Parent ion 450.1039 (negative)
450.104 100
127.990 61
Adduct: [M+Cl]-
Formula: C18H26ClN3O4S
Fragments: 127.990 C5H3ClNO-
Groups: amide, sulfonamide, pyridine, piperidine, aryl chloride
Smiles: CS(=O)(=O)N1CCC(C(=O)N2CCC(COc3ccncc3Cl)CC2)CC1
Name: 3-chloro-4-{[1-(1-methanesulfonylpiperidine-4-carbonyl)piperidin-4-yl]methoxy}pyridine
Instrument: Orbitrap ID-X
Collision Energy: NCE 15/20/60 merged
